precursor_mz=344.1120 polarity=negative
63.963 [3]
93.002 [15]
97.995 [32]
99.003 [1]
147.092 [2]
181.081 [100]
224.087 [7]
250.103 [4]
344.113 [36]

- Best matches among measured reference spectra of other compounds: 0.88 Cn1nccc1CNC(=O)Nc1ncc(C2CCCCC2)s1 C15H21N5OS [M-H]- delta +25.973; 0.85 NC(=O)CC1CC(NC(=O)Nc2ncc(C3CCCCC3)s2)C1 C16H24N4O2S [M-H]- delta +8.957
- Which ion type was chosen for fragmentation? [M-H]-
- Based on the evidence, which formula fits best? C14H23N3O3S2
- Interpreted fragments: 250.103 C12H16N3OS-; 224.087 C10H14N3OS-; 181.081 C9H13N2S-; 97.995 C3H2N2S-; 93.002 C2H5O2S-
- In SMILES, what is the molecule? CCS(=O)(=O)CCNC(=O)Nc1ncc(C2CCCCC2)s1
- Library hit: 1-(5-cyclohexyl-1,3-thiazol-2-yl)-3-[2-(ethanesulfonyl)ethyl]urea
- Which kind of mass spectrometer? Bruker timsTOF Pro 2
- CE: 20/40/60 eV combined
- CCS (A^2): 187.1
